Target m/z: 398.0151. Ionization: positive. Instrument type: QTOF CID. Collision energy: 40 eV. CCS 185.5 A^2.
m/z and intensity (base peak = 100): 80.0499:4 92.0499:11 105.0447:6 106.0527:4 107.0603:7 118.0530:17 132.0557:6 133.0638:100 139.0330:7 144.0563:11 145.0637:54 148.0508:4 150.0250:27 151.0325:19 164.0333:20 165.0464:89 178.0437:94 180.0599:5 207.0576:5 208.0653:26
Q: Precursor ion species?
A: [M+H]+
Q: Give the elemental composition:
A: C14H12ClN5O3S2
Q: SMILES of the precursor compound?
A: CSc1nnnn1-c1cccc(NS(=O)(=O)c2cccc(Cl)c2O)c1
